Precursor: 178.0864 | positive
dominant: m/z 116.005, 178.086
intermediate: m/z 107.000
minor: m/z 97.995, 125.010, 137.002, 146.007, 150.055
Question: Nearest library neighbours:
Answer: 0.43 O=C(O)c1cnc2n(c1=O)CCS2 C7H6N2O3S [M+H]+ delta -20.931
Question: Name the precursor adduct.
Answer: [M+H]+
Question: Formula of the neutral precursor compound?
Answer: C10H11NO2
Question: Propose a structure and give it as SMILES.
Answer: c12c(C(=O)O)ccnc1CCCC2
Question: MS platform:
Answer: Orbitrap ID-X
Question: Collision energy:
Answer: NCE 20%
